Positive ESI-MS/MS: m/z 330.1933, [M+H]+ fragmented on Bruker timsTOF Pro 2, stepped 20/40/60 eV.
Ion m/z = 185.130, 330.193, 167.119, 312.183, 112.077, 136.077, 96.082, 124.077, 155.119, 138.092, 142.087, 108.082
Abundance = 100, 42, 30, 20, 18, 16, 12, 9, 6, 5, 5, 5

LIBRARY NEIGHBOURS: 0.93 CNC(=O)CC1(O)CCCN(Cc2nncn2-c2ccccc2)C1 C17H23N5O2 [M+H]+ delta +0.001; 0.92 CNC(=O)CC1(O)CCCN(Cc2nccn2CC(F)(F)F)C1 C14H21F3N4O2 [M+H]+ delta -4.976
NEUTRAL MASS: 329.1852
FORMULA: C17H23N5O2
SMILES: CNC(=O)CC1(O)CCCN(Cc2ncnn2-c2ccccc2)C1
